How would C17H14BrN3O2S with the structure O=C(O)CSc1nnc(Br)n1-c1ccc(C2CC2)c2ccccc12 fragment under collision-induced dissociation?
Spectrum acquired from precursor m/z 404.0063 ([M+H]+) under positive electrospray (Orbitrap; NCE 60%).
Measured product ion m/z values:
- intense (> 30 %): 105.929 / 132.940 / 165.070 / 167.086
- moderate (5–30 %): 152.062 / 166.078 / 178.078 / 179.086 / 180.081 / 192.081 / 194.097 / 204.081 / 205.077 / 206.084 / 219.092 / 221.108
